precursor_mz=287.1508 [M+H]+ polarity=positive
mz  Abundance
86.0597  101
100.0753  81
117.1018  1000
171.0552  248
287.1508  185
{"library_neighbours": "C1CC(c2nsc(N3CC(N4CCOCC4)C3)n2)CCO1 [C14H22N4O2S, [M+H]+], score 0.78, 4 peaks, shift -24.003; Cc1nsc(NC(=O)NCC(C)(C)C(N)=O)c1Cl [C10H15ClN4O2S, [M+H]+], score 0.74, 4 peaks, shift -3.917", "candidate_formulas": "C9H24Cl2N6 (-1.5 ppm), C15H18N4O2 (+1.9 ppm), C15H26OS2 (+3.6 ppm), C12H22ClF3N2 (+4.1 ppm), C14H23ClN2O2 (-4.5 ppm); 12 CHNOPSFCl formulas within 5 ppm", "formula": "C15H18N4O2", "smiles": "CC(=O)NCCN(C)C(=O)c1ccccc1-c1ncc[nH]1", "instrument": "Orbitrap ID-X", "collision_energy": "15% (normalized)"}
